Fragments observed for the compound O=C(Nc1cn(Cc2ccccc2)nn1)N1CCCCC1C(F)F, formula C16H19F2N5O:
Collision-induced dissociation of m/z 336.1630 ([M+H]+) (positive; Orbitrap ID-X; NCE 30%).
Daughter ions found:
S, > 30 % at m/z 91.0538 [C7H7+] / 136.0929 [C6H12F2N+] / 201.0768 [C10H9N4O+].
M, 5–30 % at m/z 162.0721 [C7H10F2NO+].
W, ≤ 5 % at m/z 336.1626 [C16H20F2N5O+].
